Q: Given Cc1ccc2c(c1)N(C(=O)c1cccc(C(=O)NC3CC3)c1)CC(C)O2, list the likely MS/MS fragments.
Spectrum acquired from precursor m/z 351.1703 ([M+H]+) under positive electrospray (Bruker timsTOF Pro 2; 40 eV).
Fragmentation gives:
133.0291(1.00) [C8H5O2+] 266.1179(0.88) [C17H16NO2+] 188.0713(0.42) [C11H10NO2+] 226.0867(0.36) [C14H12NO2+] 208.0766(0.20) [C14H10NO+] 105.0339(0.17) [C7H5O+] 180.0815(0.17) [C13H10N+] 294.1132(0.16) [C18H16NO3+]
CCS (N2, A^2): 183.7
